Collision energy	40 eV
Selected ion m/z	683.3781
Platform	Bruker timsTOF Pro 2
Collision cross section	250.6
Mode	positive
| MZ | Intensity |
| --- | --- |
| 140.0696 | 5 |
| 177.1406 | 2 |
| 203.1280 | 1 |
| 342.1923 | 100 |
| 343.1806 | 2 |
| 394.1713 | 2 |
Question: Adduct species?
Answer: [2M+H]+
Question: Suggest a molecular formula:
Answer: C18H23N5O2
Question: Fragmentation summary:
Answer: 342.1923 C18H24N5O2+
Question: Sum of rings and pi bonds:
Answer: 10
Question: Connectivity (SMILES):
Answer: O=C1CCCN1CCc1nc(-c2ccc(N3CCCCC3)nc2)no1
